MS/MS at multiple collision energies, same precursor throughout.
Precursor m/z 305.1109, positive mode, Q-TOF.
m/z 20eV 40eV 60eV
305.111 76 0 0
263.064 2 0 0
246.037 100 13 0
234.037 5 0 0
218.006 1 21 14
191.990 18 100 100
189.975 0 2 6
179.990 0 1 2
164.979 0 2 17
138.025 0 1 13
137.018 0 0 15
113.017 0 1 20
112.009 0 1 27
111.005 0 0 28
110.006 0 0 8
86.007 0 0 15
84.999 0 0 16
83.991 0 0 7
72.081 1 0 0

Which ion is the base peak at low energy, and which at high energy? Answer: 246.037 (C8H12N3O2S2+) and 191.990 (C4H6N3O2S2+), respectively.
What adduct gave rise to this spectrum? [M+H]+. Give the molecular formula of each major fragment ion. 246.037 C8H12N3O2S2+, 218.006 C6H8N3O2S2+, 191.990 C4H6N3O2S2+, 164.979 C3H5N2O2S2+, 138.025 C6H6N2S+, 137.018 C6H5N2S+, 113.017 C4H5N2S+, 112.009 C4H4N2S+. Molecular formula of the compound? C11H20N4O2S2. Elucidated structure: CC(C)NC1CCN(c2ncc(S(N)(=O)=O)s2)CC1.
